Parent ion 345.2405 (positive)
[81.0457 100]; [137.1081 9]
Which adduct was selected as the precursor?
[M+H]+
What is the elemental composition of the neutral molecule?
C18H28N6O
What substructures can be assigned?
amide; tertiary amine; pyrrolidine; pyrazole
What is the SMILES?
Cc1c(C2CN(Cc3cnn(CC(C)C)c3)CC2C(N)=O)cnn1C
Which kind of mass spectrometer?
Bruker timsTOF Pro 2
Collision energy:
60 eV
Collision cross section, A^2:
190.7
